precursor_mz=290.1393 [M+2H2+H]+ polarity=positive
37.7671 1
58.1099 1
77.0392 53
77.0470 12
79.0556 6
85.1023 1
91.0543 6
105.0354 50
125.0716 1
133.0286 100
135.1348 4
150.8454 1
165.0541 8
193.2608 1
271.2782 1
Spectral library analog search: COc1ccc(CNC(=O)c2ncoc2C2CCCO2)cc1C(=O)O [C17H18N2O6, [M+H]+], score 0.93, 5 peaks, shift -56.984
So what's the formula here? C16H15NO4
Structure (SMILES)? O=C(O)c1ccc(C(=O)N2CCCC2c2ccco2)cc1
Instrument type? Bruker timsTOF Pro 2
Collision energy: 60 eV
CCS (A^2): 172.6
